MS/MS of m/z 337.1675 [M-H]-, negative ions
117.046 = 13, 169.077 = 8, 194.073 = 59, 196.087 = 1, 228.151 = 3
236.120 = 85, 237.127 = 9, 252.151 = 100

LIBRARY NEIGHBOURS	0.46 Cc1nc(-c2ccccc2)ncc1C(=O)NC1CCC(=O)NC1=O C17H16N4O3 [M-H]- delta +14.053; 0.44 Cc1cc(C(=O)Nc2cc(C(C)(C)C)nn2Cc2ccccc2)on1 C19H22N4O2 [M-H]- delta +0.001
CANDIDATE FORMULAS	C12H22N10S (-0.5 ppm), C19H22N4O2 (+1.5 ppm), C16H26ClF3N2 (+3.3 ppm), C11H26N6O4S (+3.4 ppm), C14H20F2N8 (-9.2 ppm); 40 CHNOPSFCl formulas within 10 ppm
FORMULA	C19H22N4O2
FRAGMENTS	236.120 C15H14N3-, 228.151 C14H18N3-
RDBE	11
GROUPS	amide, benzene ring, pyrazole
SMILES	Cc1cc(C(=O)Nc2c(C)c(C(C)(C)C)nn2-c2ccccc2)on1
NAME	N-(3-tert-butyl-4-methyl-1-phenyl-1H-pyrazol-5-yl)-3-methyl-1,2-oxazole-5-carboxamide
INSTRUMENT	Bruker timsTOF Pro 2
COLLISION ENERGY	40 eV
CCS	191.2
